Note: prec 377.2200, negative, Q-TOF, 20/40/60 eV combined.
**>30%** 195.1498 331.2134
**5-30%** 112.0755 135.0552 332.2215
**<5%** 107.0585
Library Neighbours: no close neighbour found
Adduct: [M+HCOO]-
Candidate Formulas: C18H28N4O2 (+1.7 ppm), C17H32O6 (+5.7 ppm), C13H26F2N8 (-9.2 ppm), C18H33FO2S (+9.8 ppm); 16 CHNOPSFCl formulas within 10 ppm
Formula: C18H28N4O2
Fragments: 332.2215 C18H28N4O2-, 331.2134 C18H27N4O2-, 195.1498 C11H19N2O-, 135.0552 C7H7N2O-, 112.0755 C6H10NO-
Smiles: Cc1n[nH]c(C)c1CC(=O)N1CCCC(NC(=O)C2CCCC2)C1
